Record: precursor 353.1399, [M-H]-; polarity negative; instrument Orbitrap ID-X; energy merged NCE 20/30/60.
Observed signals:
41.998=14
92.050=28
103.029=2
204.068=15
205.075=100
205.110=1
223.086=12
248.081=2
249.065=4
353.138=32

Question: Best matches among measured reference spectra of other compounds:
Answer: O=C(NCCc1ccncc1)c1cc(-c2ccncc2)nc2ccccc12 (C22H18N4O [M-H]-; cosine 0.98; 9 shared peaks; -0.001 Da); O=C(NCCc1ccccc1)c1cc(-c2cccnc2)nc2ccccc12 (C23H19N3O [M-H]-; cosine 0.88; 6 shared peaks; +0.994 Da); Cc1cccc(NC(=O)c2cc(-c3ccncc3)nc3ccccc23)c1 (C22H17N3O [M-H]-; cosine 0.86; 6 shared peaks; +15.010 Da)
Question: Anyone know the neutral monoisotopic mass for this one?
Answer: 354.1481
Question: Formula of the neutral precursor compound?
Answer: C22H18N4O
Question: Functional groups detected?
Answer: amide, benzene ring, pyridine
Question: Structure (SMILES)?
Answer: c1(CCNC(=O)c2cc(-c3ccccn3)nc3ccccc23)ccncc1
